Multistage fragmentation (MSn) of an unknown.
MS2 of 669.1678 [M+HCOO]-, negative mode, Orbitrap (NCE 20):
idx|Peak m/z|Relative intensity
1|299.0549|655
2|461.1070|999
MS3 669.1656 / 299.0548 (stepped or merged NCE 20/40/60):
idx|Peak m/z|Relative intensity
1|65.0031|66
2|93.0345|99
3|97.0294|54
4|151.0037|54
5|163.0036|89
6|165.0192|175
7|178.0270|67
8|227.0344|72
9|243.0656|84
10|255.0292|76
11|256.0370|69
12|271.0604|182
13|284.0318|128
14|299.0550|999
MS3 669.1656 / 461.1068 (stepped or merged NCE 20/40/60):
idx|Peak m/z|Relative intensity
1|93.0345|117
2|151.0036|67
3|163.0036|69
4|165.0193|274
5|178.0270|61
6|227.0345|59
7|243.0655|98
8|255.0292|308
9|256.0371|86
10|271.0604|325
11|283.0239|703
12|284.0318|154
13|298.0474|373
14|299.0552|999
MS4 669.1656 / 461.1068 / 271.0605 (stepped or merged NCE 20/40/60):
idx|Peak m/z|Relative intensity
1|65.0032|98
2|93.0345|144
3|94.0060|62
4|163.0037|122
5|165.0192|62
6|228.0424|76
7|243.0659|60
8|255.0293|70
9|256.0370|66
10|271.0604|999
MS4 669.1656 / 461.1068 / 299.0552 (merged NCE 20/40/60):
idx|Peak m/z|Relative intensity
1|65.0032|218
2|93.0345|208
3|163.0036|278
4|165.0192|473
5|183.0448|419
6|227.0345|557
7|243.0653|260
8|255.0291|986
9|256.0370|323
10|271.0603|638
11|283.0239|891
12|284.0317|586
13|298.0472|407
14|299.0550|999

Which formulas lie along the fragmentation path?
C29H33O18-, minus C13H22O12 gives C16H11O6-
C29H33O18-, minus C7H12O7 gives C22H21O11-, minus C7H10O6 gives C15H11O5-
C29H33O18-, minus C7H12O7 gives C22H21O11-, minus C6H10O5 gives C16H11O6-
Q: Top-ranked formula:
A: C28H32O16
Q: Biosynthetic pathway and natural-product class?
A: Shikimates and Phenylpropanoids; Flavonoids
Q: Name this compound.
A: Complanatuside
Q: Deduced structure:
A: COc1cc(O)c2c(=O)c(OC3OC(CO)C(O)C(O)C3O)c(-c3ccc(OC4OC(CO)C(O)C(O)C4O)cc3)oc2c1
